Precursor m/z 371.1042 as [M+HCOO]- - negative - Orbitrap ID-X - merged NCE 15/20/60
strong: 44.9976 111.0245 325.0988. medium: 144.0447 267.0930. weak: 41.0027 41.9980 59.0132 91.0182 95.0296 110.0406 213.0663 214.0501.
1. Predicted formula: C18H15FN2O3
2. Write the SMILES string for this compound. O=C(COc1ccc(F)cc1)NCc1ccnc(-c2ccco2)c1
